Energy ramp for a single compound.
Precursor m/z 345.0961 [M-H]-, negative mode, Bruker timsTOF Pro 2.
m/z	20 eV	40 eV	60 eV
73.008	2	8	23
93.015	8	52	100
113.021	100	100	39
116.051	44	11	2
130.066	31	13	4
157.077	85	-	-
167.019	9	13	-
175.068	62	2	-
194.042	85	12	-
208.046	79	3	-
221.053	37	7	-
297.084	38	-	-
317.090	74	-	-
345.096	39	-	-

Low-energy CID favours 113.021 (C6H3F2-), whereas high-energy CID favours 93.015 (C6H2F-).
fragments	175.068 C10H8FN2-; 157.077 C10H9N2-; 113.021 C6H3F2-; 93.015 C6H2F-; 73.008 C6H-
formula	C17H13F3N4O
smiles	Cc1c(NC(=O)c2cc(F)cc(F)c2)nnn1Cc1ccccc1F
